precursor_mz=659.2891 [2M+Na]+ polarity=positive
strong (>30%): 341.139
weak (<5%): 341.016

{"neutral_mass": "318.1492", "formula": "C16H19FN4O2", "instrument": "Bruker timsTOF Pro 2", "collision_energy": "40 eV", "ccs": "237.3"}
